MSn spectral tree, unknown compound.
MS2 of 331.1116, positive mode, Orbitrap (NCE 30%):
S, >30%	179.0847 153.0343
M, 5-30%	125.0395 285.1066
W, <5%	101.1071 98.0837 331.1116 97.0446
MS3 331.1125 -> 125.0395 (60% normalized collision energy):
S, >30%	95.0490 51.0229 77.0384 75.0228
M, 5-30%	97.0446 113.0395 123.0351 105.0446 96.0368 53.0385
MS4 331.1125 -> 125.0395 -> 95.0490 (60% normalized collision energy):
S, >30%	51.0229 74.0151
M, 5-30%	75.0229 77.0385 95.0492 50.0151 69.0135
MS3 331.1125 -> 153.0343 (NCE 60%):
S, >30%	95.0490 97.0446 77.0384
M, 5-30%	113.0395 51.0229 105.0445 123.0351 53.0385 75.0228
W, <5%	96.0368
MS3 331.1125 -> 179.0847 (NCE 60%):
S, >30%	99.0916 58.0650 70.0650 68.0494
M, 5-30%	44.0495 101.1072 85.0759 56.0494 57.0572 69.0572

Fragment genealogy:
C14H20FN2O4S+ -(C7H14N2O3S)-> C7H6FO+
C14H20FN2O4S+ -(C6H14N2O2S)-> C8H6FO2+
C14H20FN2O4S+ -(C8H5FO2)-> C6H15N2O2S+
Fragmented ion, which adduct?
[M+H]+
Neutral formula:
C14H19FN2O4S
Structure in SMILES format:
CS(=O)(=O)N1CCCN(C(C(=O)O)c2ccc(F)cc2)CC1
